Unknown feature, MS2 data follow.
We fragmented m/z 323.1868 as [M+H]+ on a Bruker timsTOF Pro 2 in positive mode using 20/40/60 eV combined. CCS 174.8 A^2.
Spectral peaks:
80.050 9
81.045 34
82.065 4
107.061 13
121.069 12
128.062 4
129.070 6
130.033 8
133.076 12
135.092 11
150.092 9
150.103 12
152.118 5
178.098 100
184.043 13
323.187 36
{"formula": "C19H22N4O", "groups": "urea, benzene ring, piperidine, pyrazole", "smiles": "O=C(NC1C2Cc3ccccc3C21)N1CCCC(c2cn[nH]c2)C1"}
